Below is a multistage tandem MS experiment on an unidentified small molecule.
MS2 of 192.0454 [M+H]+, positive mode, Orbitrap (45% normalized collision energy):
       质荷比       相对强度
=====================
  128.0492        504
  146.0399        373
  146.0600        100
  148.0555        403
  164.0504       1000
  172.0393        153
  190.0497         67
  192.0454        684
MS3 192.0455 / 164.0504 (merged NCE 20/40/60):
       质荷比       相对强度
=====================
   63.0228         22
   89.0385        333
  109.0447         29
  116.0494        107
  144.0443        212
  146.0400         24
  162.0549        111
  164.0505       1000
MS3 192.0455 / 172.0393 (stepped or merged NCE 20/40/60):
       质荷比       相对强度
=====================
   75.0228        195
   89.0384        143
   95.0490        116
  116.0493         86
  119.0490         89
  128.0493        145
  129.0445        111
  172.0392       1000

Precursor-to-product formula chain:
C10H7FNO2+, minus CO gives C9H7FNO+
C10H7FNO2+, minus FH gives C10H6NO2+
Formula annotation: C10H6FNO2. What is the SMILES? O=C(O)c1cnc2c(F)cccc2c1.
